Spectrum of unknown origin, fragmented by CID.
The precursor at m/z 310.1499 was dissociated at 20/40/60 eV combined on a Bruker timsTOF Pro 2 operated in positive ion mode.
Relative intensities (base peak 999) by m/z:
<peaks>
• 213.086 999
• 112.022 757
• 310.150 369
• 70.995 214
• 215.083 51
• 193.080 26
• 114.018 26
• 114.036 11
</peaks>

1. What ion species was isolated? [M+H]+
2. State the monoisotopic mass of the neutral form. 309.1423
3. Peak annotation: 213.086 C10H14FN2S+; 112.022 C5H6NS+
4. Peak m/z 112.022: C5H6NS+
5. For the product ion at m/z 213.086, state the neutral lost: C4H7N3
6. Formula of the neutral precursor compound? C14H20FN5S
7. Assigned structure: Cc1nc(CN2CC(F)CC2CNCc2cc[nH]n2)cs1
8. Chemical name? {[(2S,4S)-4-fluoro-1-[(2-methyl-1,3-thiazol-4-yl)methyl]pyrrolidin-2-yl]methyl}[(1H-pyrazol-3-yl)methyl]amine
